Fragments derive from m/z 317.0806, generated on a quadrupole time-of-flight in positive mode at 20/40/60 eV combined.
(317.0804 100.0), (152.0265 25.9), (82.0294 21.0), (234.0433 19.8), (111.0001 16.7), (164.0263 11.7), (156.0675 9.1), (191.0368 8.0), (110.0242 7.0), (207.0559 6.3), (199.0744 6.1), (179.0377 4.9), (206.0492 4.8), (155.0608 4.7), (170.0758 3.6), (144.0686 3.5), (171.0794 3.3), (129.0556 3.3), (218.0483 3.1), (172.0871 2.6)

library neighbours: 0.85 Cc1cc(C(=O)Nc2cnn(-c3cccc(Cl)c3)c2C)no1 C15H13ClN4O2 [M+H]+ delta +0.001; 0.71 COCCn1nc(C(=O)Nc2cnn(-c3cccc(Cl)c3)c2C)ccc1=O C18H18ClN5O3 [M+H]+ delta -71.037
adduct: [M+H]+
candidate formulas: C11H22FO3PS2 (+0.4 ppm), C15H13ClN4O2 (+2.0 ppm), C21H13FS (+3.6 ppm), C12H23Cl2O3P (-9.1 ppm), C13H12ClF3N4 (+9.7 ppm); 76 CHNOPSFCl formulas within 10 ppm
formula: C15H13ClN4O2
fragments: 234.0433 C11H9ClN3O+; 111.0001 C6H4Cl+; 82.0294 C4H4NO+
smiles: Cc1cc(C(=O)Nc2cnn(-c3cccc(Cl)c3)c2C)on1
